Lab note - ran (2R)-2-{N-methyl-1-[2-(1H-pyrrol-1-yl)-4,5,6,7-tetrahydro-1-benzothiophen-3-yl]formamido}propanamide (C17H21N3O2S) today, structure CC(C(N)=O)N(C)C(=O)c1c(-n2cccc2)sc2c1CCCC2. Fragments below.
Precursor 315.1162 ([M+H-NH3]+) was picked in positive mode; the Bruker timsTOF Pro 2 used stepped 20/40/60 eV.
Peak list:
m/z (Th) = 135.027 154.066 167.074 168.082 169.088 174.038 187.046 202.070 203.066 230.065 315.117
intensity = 2.5 3.4 2.7 7.8 5.2 3.1 2.8 13.5 2.4 100.0 3.8
ion = [C8H7S+] - - - - [C10H8NS+] [C11H9NS+] [C12H12NS+] [C11H11N2S+] [C13H12NOS+] [C17H19N2O2S+]
